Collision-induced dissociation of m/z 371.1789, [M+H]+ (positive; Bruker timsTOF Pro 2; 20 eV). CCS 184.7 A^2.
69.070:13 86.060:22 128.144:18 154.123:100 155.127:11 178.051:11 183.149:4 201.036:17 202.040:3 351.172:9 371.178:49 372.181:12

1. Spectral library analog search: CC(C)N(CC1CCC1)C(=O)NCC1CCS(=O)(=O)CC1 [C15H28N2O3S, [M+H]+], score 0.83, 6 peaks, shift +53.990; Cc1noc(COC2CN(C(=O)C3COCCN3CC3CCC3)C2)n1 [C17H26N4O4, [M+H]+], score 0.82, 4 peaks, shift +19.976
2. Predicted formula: C18H24F2N2O4
3. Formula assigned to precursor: C18H25F2N2O4+
4. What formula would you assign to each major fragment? 351.172 C18H24FN2O4+, 201.036 C9H7F2O3+, 183.149 C10H19N2O+, 154.123 C9H16NO+, 128.144 C8H18N+, 86.060 C4H8NO+, 69.070 C5H9+
5. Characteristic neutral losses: FH (hydrogen fluoride) to 351.172
6. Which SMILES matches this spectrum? CC(C)N(CC1CCC1)C(=O)NCc1cc2c(cc1OC(F)F)OCO2
